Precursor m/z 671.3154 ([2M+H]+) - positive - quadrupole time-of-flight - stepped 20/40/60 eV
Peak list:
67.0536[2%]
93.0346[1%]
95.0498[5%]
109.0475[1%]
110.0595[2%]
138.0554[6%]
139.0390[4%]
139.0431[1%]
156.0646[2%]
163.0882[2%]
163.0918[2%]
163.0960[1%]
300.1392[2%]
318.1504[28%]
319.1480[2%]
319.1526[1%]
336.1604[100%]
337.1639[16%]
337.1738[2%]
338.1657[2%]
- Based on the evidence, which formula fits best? C18H22FNO4
- What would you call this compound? (3R,4S,5R)-N-[3-(3-fluorophenyl)cyclopentyl]-3,4,5-trihydroxycyclohex-1-ene-1-carboxamide
- Proposed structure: O=C(NC1CCC(c2cccc(F)c2)C1)C1=CC(O)C(O)C(O)C1
